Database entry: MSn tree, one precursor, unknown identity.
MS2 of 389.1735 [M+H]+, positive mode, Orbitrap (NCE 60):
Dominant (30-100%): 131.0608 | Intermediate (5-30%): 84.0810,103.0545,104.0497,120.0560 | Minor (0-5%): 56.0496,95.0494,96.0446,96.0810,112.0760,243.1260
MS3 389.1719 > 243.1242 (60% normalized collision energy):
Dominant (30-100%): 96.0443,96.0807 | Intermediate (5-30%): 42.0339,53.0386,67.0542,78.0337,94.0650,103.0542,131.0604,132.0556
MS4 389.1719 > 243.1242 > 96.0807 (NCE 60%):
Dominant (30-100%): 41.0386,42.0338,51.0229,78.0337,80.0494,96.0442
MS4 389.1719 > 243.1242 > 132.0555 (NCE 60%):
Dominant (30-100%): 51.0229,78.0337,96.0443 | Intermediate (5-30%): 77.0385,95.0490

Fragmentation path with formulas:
C21H21N6O2+ -(C8H6N2O)-> C13H15N4O+ -(C7H5N3O)-> C6H10N+
C21H21N6O2+ -(C8H6N2O)-> C13H15N4O+ -(C6H9NO)-> C7H6N3+
Q: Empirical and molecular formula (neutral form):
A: C21H20N6O2
Q: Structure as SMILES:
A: O=C(Cn1ncc2ccccc21)N1CCC(c2nc(-c3ccccn3)no2)CC1
